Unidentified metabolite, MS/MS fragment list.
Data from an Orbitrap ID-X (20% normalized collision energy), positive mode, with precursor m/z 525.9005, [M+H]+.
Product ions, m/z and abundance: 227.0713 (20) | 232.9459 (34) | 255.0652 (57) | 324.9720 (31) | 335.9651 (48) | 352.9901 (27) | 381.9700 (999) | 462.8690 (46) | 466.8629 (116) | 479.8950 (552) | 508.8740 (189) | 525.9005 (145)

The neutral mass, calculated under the [M+H]+ assumption, is 525.9005 - 1.0073 = 524.8932 Da.
Allowing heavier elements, C15H13I2NO4 fits at -0.3 ppm (RDBE 9).
Formulas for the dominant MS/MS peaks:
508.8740 C15H11I2O4+, loss of ammonia (H3N)
479.8950 C14H12I2NO2+, loss of formic acid (or H2O + CO) (CH2O2)
462.8690 C14H9I2O2+, loss of CH5NO2
381.9700 C15H11IO4+, loss of H3IN
335.9651 C14H9IO2+, loss of CH5INO2
255.0652 C15H11O4+, loss of H3I2N
232.9459 C7H6IO+, loss of C8H8INO3
The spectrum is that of 3,3'-Diiodo-L-thyronine, C15H13I2NO4, SMILES NC(Cc1ccc(Oc2ccc(O)c(I)c2)c(I)c1)C(=O)O.
Structural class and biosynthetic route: Amino acids and Peptides > Small peptides > Aminoacids
Anyone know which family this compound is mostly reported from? Hominidae
